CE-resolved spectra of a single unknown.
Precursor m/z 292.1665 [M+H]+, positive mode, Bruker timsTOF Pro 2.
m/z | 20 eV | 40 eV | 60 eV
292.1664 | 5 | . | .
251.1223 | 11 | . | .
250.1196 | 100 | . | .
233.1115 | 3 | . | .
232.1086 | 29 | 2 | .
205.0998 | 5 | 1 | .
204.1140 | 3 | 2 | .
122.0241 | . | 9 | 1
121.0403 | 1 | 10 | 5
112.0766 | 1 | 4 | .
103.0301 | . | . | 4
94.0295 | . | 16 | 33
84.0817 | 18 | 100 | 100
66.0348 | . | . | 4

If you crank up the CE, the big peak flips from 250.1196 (C12H16N3O3+) to 84.0817 (C5H10N+).
{"fragments": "250.1196 C12H16N3O3+, 232.1086 C12H14N3O2+, 121.0403 C6H5N2O+, 94.0295 C5H4NO+, 84.0817 C5H10N+", "formula": "C15H21N3O3", "name": "N-(2-oxoazepan-3-yl)-6-(propan-2-yloxy)pyridine-2-carboxamide", "smiles": "CC(C)Oc1cccc(C(=O)NC2CCCCNC2=O)n1"}
